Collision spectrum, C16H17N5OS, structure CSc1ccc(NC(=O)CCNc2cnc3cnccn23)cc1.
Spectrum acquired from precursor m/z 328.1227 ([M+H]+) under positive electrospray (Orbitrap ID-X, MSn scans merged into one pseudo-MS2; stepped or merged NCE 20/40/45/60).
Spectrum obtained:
42.0338; 20
52.0181; 56
53.0259; 64
65.0259; 21
66.0337; 31
68.0368; 20
79.0290; 34
80.0368; 272
92.0368; 40
93.0446; 76
95.0603; 80
106.0399; 35
108.0555; 75
118.0399; 31
119.0477; 162
120.0555; 107
147.0665; 999
161.0458; 31
328.1226; 463
